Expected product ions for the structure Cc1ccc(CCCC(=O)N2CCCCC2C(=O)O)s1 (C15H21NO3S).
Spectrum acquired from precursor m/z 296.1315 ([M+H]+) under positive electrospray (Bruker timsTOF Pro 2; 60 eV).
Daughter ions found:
strong (>30%): 84.0814 [C5H10N+] 111.0267 [C6H7S+]
medium (5-30%): 77.0392 [C6H5+] 91.0553 97.0111 [C5H5S+] 105.0704 125.0427 [C7H9S+] 134.0189 [C8H6S+] 149.0425 [C9H9S+]
weak (<5%): 78.0460 [C6H6+] 116.0623 139.0581 [C8H11S+]
CCS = 164.6
